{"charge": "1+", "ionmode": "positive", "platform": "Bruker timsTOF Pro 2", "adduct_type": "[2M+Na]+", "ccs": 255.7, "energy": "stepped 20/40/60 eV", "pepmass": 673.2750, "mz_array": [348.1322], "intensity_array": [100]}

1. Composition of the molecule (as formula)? C18H19N3O3
2. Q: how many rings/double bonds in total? 11
